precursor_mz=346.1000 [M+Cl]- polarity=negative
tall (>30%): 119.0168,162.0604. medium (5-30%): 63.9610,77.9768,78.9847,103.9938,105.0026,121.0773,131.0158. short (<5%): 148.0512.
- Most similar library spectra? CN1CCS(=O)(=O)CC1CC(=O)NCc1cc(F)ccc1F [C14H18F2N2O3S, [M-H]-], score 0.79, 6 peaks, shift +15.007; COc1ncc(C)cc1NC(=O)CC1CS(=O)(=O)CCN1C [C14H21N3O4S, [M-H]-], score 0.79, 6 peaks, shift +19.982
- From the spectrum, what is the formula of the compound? C14H21N3O3S
- Assign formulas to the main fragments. 162.0604 C6H12NO2S-, 131.0158 C5H7O2S-, 121.0773 C7H9N2-, 119.0168 C4H7O2S-, 78.9847 CH3O2S-
- Suggested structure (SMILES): Cc1ccc(NC(=O)CC2CS(=O)(=O)CCN2C)c(C)n1
- MS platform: Bruker timsTOF Pro 2
- CE: 40 eV
- CCS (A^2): 183.8
